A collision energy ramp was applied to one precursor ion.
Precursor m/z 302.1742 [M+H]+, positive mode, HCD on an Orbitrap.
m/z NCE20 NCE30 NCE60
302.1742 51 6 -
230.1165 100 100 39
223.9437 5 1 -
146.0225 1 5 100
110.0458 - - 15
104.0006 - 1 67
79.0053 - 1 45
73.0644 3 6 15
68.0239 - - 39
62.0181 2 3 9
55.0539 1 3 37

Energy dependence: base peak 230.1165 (C9H17ClN5+) at low CE -> 146.0225 (C3H5ClN5+) at high CE.
FRAGMENTS: 230.1165 C9H17ClN5+, 146.0225 C3H5ClN5+, 110.0458 C3H4N5+, 73.0644 C4H9O+, 55.0539 C4H7+
FORMULA: C13H24ClN5O
SMILES: CCCCCCNc1nc(Cl)nc(NC(C)(C)CO)n1
